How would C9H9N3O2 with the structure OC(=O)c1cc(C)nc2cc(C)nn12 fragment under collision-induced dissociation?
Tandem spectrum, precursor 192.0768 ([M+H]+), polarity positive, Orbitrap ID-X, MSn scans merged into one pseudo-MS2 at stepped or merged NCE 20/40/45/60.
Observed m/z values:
52.0181=2
54.0338=19
55.0178=3
63.0103=15
64.0181=56
66.0212=10
78.0337=4
81.0446=47
90.0212=15
105.0446=55
146.0712=45 C8H8N3+
192.0765=100 C9H10N3O2+
